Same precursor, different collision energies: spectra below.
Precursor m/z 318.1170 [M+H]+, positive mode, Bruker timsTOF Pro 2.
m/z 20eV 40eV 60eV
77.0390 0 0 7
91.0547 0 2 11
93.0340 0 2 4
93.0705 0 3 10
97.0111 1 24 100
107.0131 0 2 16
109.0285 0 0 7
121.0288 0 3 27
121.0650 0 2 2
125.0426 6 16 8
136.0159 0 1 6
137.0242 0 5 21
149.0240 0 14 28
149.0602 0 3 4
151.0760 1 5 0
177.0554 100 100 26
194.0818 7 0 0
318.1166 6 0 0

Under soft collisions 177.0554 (C10H9O3+) leads; under hard collisions 97.0111 (C5H5S+) leads.
Give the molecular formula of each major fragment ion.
177.0554 C10H9O3+; 149.0240 C8H5O3+; 137.0242 C7H5O3+; 125.0426 C7H9S+; 121.0288 C7H5O2+; 107.0131 C6H3O2+; 97.0111 C5H5S+; 93.0705 C7H9+
Which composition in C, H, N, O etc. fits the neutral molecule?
C17H19NO3S
Proposed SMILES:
CC(Cc1ccsc1)NC(=O)c1ccc2c(c1)OCCCO2
